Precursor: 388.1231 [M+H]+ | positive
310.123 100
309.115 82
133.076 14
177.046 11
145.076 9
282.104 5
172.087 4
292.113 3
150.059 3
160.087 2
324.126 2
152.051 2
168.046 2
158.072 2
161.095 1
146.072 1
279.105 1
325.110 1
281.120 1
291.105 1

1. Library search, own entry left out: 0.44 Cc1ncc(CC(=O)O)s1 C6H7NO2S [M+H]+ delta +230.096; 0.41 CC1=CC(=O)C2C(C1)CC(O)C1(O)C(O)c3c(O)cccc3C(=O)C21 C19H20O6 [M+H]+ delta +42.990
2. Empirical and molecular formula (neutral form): C18H18FN5O2S
3. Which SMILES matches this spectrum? COc1cc(F)ccc1-c1ncnc(Nc2cccc(CS(C)(=N)=O)c2)n1
4. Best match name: Atuveciclib
5. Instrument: Orbitrap ID-X
6. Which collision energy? 30% (normalized)
